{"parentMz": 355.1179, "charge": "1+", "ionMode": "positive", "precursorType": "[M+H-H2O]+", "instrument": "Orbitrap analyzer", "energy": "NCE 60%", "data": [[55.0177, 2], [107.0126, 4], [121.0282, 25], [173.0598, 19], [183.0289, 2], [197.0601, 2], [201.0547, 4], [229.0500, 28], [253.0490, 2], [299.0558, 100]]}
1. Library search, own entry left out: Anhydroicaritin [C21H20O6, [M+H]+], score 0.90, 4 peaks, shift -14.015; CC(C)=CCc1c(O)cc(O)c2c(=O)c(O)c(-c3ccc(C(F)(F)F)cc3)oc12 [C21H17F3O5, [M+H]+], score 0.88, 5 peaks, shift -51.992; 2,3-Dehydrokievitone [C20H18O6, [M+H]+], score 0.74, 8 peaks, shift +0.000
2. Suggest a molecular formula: C20H20O7
3. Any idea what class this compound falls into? Flavones
4. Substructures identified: phenol; alcohol; benzene ring
5. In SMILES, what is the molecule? CC(C)(O)CCc1c(O)cc(O)c2c(=O)c(O)c(-c3ccc(O)cc3)oc12
6. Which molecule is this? Noricaritin
7. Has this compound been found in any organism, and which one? Vicia faba
